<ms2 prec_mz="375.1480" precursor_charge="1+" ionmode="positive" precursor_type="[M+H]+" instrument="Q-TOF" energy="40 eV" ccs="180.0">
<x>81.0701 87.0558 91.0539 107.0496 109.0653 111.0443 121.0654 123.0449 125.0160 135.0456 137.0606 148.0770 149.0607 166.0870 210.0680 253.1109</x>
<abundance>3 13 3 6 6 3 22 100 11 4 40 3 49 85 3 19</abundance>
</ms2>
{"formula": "C20H23ClN2O3", "smiles": "CC(C)(CNC(=O)N1CCOc2cc(O)ccc2C1)c1cccc(Cl)c1"}
